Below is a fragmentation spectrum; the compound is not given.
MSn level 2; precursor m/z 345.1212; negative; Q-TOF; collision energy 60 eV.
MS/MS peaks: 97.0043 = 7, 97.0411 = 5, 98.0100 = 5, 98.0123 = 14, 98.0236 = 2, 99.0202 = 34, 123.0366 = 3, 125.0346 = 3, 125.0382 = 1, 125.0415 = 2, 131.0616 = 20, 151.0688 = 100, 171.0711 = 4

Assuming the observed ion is [M-H]-, M is 345.1212 + 1.0073 = 346.1285 Da.
Note: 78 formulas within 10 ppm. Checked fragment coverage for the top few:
C14H20F2N4O2S +2.8 ppm, 100%
C14H15FN8O2 -5.0 ppm, 100%
C10H19N8O4P +5.2 ppm, 100%
Coverage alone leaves C14H20F2N4O2S and C14H15FN8O2 tied. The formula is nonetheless C14H20F2N4O2S (+2.8 ppm, RDBE 6).
Assign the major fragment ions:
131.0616 C8H7N2-, loss of C6H12F2N2O2S
123.0366 C6H4FN2-, loss of C8H15FN2O2S
99.0202 C3H3N2O2-, loss of C11H16F2N2S
98.0123 C3H2N2O2-, loss of C11H17F2N2S
97.0411 C4H5N2O-, loss of C10H14F2N2OS
97.0043 C3HN2O2-, loss of C11H18F2N2S
Substructure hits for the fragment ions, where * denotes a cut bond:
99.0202 *C(=O)NC(*)C(N)=O
98.0123 *C(=O)NC(*)C(N)=O
97.0411 *CCC(N*)C(N)=O
97.0043 *C(=O)NC(*)C(N)=O
These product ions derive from CSCCC(NC(=O)c1c(C(F)F)nc2n1CCCC2)C(N)=O, molecular formula C14H20F2N4O2S.
